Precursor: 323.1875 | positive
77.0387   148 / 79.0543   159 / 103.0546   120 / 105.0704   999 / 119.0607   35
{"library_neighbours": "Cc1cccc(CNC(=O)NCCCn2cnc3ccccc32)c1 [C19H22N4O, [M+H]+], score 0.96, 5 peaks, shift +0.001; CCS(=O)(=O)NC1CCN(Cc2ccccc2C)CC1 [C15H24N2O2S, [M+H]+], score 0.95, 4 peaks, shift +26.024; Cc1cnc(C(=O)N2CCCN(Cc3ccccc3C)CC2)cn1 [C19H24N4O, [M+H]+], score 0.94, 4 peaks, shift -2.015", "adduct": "[M+H]+", "formula": "C19H22N4O", "smiles": "Cc1ccccc1CNC(=O)NCCCn1cnc2ccccc21", "instrument": "Bruker timsTOF Pro 2", "collision_energy": "60 eV", "ccs": "170.8"}
